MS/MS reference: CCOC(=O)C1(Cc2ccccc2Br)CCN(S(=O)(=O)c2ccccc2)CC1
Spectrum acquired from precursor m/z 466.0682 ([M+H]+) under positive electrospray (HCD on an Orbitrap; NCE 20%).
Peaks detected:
[
170.0265 <0.19> C7H8NO2S+
235.0112 <0.17> C12H12Br+
392.0310 <1.00> C18H19BrNO2S+
466.0677 <0.31> C21H25BrNO4S+
]
